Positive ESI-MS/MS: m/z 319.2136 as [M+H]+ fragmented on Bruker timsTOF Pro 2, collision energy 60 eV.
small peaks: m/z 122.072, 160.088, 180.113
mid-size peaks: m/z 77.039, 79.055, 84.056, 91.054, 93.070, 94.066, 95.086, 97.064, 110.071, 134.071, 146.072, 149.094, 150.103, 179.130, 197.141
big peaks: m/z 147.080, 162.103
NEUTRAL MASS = 318.2056
PRECURSOR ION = C17H27N4O2+
FRAGMENTS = 162.103 C9H12N3+; 147.080 C10H11O+; 146.072 C8H8N3+
FORMULA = C17H26N4O2
RDBE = 7
GROUPS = amide; alcohol
SMILES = Cn1cnnc1C1CC(O)C(CNC(=O)C2CC3(CCC3)C2)C1
NAME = N-{[(1R,2R,4S)-2-hydroxy-4-(4-methyl-4H-1,2,4-triazol-3-yl)cyclopentyl]methyl}spiro[3.3]heptane-2-carboxamide
